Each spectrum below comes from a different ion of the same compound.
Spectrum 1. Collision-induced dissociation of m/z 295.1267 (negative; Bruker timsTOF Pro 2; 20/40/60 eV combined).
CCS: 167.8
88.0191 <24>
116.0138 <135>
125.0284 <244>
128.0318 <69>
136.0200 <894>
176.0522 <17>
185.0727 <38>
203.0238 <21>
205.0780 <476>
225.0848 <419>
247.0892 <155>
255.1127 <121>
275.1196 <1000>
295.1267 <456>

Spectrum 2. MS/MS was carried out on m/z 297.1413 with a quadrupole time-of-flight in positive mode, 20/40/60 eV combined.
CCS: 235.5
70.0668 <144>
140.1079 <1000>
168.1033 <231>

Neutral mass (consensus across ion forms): 296.1340 from 295.1267 as [M-H]-, 296.1340 from 297.1413 as [M+H]+
- Anyone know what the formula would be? C15H18F2N2O2
- Which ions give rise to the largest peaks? from the [M-H]- precursor, 275.1196 C15H16FN2O2-; 247.0892 C13H12FN2O2-; 225.0848 C11H11F2N2O-; 205.0780 C11H10FN2O-; 136.0200 C7H3FNO-
- SMILES: CC(C)C(=O)N1CCCC1C(=O)Nc1ccc(F)cc1F
